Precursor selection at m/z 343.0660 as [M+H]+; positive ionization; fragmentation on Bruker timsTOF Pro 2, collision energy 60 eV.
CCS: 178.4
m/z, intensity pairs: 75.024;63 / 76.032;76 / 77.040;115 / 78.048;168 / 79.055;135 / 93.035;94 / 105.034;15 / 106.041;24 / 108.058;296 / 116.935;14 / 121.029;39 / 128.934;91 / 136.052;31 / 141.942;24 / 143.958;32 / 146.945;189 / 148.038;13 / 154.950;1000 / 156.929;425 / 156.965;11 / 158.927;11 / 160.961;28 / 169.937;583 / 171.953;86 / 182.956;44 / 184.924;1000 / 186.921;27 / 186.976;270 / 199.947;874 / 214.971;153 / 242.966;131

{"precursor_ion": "C14H20BrN2O3+", "formula": "C14H19BrN2O3", "rdbe": "6", "smiles": "O(C)c1cc(C(=O)N2CCCC(N)C2)cc(OC)c1Br"}
